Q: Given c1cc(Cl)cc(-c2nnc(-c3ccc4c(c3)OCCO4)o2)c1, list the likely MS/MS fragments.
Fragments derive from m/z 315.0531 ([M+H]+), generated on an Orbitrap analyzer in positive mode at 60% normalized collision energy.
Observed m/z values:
MZ|Relative intensity
272.0474|5
216.0208|5
163.0385|100
153.0541|6
138.9941|5
129.0097|3
107.0123|10
79.0538|4
